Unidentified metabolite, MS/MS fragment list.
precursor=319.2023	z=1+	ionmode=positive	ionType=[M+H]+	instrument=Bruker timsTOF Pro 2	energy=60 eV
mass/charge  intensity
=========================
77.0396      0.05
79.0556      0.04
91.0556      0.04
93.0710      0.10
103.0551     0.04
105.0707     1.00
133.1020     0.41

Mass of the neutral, [M+H]+ basis: 319.2023 - 1.0073 = 318.1950 Da
Candidate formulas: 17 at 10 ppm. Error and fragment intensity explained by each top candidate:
C18H26N2O3 +2.1 ppm, 100%
C16H23FN6 -5.7 ppm, 100%
C18H26F4 -6.4 ppm, 98%
Coverage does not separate C18H26N2O3 from C16H23FN6; the formula is C18H26N2O3 (+2.1 ppm, RDBE 7).
Formulas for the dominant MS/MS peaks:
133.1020 C10H13+, loss of C8H14N2O3
93.0710 C7H9+, loss of C11H18N2O3
91.0556 C7H7+, loss of C11H20N2O3
79.0556 C6H7+, loss of C12H20N2O3
77.0396 C6H5+, loss of C12H22N2O3; phenyl
With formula C18H26N2O3, the structure that explains the spectrum is c1cc(C(C)(C)C(=O)NCC2(C(N)=O)CCOCC2)ccc1C.
